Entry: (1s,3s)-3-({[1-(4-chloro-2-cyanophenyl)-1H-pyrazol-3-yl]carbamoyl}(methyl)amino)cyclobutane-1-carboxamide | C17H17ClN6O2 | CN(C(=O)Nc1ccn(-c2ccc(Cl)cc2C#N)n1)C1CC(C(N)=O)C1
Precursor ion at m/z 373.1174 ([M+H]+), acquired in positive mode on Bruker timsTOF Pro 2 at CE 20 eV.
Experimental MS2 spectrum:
- tall: 129.1025 / 112.0761
- medium: 245.0231 / 155.0821 / 299.0700 / 98.0607 / 356.0918
- short: 312.1008 / 219.0438
